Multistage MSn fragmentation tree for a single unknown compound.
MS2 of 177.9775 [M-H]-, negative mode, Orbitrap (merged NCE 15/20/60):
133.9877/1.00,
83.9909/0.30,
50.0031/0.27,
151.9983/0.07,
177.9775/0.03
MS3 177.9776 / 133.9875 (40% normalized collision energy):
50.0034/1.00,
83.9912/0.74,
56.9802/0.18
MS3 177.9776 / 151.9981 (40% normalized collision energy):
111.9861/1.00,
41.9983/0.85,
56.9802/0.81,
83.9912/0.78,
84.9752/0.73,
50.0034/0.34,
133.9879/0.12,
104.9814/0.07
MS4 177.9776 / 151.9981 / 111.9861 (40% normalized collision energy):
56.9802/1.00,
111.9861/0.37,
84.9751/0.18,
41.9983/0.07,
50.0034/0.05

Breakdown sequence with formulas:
C5H2F2NO2S-, minus CO2 gives C4H2F2NS-
Chemical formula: C5H3F2NO2S. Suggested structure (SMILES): O=C(O)C(F)(F)c1nccs1. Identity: 2,2-difluoro-2-(1,3-thiazol-2-yl)acetic acid.
